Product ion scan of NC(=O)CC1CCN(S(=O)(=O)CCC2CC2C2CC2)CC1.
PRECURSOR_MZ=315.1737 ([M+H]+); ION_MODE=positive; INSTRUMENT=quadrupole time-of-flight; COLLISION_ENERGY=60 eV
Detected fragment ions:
67.0543,100%
77.0386,28%
79.0544,52%
81.0699,37%
82.0653,89%
91.0546,36%
149.0517,27%
150.0594,49%
Collision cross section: 171.8
